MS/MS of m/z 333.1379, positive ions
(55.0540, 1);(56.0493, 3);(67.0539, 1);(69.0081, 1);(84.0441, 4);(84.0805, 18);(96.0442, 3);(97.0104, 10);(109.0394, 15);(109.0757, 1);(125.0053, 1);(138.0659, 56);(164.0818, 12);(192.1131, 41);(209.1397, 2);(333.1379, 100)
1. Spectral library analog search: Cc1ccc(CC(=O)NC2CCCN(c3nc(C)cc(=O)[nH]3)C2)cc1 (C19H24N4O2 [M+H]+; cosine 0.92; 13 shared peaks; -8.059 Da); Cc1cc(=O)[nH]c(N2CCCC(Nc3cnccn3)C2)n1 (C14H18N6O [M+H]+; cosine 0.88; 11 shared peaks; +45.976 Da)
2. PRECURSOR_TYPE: [M+H]+
3. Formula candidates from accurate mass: C16H20N4O2S (-0.2 ppm), C8H22ClFN8OS (-1.1 ppm), C24H16N2 (-2.2 ppm), C12H23ClF2N2O4 (-2.5 ppm), C13H26F2O3S2 (+4.5 ppm); 32 CHNOPSFCl formulas within 5 ppm
4. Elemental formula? C16H20N4O2S
5. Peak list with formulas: 192.1131 C10H14N3O+; 138.0659 C6H8N3O+; 84.0805 C5H10N+
6. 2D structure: C1CN(c2nc(=O)cc(C)[nH]2)CCC1NC(=O)Cc1cccs1
7. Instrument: Orbitrap ID-X
8. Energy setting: merged NCE 20/45/60
